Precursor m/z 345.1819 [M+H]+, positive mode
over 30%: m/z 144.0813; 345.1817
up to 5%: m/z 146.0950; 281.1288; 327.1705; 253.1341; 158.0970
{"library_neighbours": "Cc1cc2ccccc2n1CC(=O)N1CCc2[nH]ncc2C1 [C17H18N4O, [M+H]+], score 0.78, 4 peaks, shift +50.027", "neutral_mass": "344.1736", "formula": "C19H24N2O4", "groups": "ester, amide, alcohol, benzene ring, indole, piperidine", "smiles": "O=C(Cn1cc(C)c2ccccc21)N1CCC(O)(C(=O)OCC)CC1", "name": "ethyl 4-hydroxy-1-[2-(3-methyl-1H-indol-1-yl)acetyl]piperidine-4-carboxylate", "instrument": "Bruker timsTOF Pro 2", "collision_energy": "20 eV", "ccs": "186.9"}
